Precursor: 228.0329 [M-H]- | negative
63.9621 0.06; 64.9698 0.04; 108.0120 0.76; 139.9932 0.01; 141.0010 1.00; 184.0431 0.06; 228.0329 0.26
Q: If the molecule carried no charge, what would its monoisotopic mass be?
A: 229.0409
Q: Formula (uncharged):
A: C9H11NO4S
Q: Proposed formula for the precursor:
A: C9H10NO4S-
Q: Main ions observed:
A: 184.0431 C8H10NO2S-, 141.0010 C6H5O2S-, 108.0120 C2H6NO2S-, 64.9698 HO2S-, 63.9621 O2S-
Q: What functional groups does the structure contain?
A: carboxylic acid, sulfonamide, benzene ring
Q: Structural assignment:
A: c1cc(C(=O)O)cc(S(=O)(=O)N(C)C)c1
Q: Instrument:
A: Orbitrap ID-X
Q: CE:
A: NCE 20
